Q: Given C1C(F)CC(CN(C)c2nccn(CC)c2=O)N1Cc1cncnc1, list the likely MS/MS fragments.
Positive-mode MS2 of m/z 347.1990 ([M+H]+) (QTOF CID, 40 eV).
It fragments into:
+++ (30-100%) at m/z 194.1092 [C10H13FN3+] 93.0451 [C5H5N2+].
++ (5-30%) at m/z 153.0902 122.0719.
+ (0-5%) at m/z 154.0977 [C7H12N3O+] 347.1996 [C17H24FN6O+] 178.0981 [C9H12N3O+] 174.1029 [C10H12N3+] 66.0345 100.0563 [C5H7FN+] 218.1293 [C12H16N3O+].
